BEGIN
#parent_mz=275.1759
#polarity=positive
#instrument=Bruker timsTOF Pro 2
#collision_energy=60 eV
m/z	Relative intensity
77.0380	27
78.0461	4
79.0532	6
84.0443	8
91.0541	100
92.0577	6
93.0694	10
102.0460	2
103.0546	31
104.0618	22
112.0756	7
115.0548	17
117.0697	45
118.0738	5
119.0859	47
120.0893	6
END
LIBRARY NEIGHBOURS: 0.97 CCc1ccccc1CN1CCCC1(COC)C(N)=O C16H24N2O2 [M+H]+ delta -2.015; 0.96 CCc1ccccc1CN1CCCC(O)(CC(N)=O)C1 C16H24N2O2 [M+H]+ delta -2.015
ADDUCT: [M+H]+
FORMULA: C16H22N2O2
FRAGMENTS: 119.0859 C9H11+; 117.0697 C9H9+; 115.0548 C9H7+; 104.0618 C8H8+; 103.0546 C8H7+; 93.0694 C7H9+; 91.0541 C7H7+; 77.0380 C6H5+
DIAGNOSTIC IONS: 91.0541 = benzyl/tropylium, 77.0380 = phenyl
SMILES: CCN1CC(C(=O)NCCc2cccc(C)c2)CC1=O
NAME: 1-ethyl-N-[2-(3-methylphenyl)ethyl]-5-oxopyrrolidine-3-carboxamide
